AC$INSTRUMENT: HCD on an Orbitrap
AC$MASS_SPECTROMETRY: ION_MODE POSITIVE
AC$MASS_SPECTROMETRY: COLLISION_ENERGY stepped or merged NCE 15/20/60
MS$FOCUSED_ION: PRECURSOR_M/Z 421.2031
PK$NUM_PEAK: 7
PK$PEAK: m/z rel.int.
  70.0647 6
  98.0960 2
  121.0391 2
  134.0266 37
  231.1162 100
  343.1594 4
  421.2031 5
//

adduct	[M+H]+
formula	C19H28N6O3S
smiles	Cc1cc(C)n(-c2cc(OCC3CCN(S(=O)(=O)N4CCCC4)CC3)ncn2)n1
